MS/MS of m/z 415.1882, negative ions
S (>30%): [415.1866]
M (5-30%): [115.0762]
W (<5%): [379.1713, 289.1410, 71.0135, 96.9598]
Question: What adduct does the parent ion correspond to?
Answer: [M+Cl]-
Question: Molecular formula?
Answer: C21H32O6
Question: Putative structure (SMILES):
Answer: CCCCCC(=O)OC1C=C2C(=O)OCC2(O)C2(C)CCC(O)C(C)(C)C12
Question: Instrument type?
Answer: Orbitrap ID-X, MSn scans merged into one pseudo-MS2
Question: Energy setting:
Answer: stepped or merged NCE 20/30/40/60
